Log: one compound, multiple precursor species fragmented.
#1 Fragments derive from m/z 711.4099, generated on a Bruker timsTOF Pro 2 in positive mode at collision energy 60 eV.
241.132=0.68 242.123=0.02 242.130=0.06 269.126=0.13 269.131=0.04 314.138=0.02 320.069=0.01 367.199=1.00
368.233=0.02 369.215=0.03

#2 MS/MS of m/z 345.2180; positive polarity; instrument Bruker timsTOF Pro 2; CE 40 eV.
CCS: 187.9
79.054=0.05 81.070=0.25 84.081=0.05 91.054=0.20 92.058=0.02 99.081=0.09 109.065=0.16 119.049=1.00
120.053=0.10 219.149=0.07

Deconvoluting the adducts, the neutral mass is 344.2103 from 711.4099 as [2M+Na]+; 344.2107 from 345.2180 as [M+H]+.
FORMULA	C20H28N2O3
FRAGMENTS	from the [2M+Na]+ precursor, 367.199 C20H28N2NaO3+; 269.126 C14H18N2NaO2+; 241.132 C13H18N2NaO+
NAME	N-[1-(1-hydroxycyclohexanecarbonyl)piperidin-4-yl]-2-methylbenzamide
SMILES	N(C(=O)c1ccccc1C)C1CCN(C(=O)C2(O)CCCCC2)CC1
